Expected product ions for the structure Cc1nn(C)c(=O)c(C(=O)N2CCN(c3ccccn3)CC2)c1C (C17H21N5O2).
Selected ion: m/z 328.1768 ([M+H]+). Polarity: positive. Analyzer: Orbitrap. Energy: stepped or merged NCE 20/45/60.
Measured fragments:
108.0441; I=18 (C6H6NO+)
121.0759; I=13 (C7H9N2+)
136.0391; I=19 (C7H6NO2+)
154.0496; I=30
164.0818; I=18 (C8H10N3O+)
183.0765; I=100
208.1083; I=17 (C10H14N3O2+)
328.1769; I=81 (C17H22N5O2+)
